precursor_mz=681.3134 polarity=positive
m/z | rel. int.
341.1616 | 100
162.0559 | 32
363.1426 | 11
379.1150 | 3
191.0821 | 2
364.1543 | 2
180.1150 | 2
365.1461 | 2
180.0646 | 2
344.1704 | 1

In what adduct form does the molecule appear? [2M+H]+. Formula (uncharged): C18H20N4O3. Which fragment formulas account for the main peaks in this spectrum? 341.1616 C18H21N4O3+, 162.0559 C9H8NO2+. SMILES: Cc1nnc(C23CCC2CCN3C(=O)c2ccc(C3CC3)nc2O)o1. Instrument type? Bruker timsTOF Pro 2. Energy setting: 40 eV. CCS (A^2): 250.9.
